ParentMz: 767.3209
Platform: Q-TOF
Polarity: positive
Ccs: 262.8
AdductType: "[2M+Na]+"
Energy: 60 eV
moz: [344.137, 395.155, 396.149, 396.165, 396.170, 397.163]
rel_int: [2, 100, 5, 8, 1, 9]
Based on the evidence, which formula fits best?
C18H23F3N2O3
